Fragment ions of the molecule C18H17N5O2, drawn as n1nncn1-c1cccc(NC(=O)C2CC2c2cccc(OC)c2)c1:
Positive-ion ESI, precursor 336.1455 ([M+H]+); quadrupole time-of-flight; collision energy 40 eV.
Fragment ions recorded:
186.0668 5
175.0760 6 C11H11O2+
174.0690 6
160.0522 100
157.0657 14 C11H9O+
147.0808 12 C10H11O+
144.0582 10
134.0718 59
132.0567 16
131.0490 19 C9H7O+
128.0623 7 C10H8+
127.0548 12 C10H7+
115.0546 20 C9H7+
107.0615 5
105.0454 5
91.0549 12 C7H7+
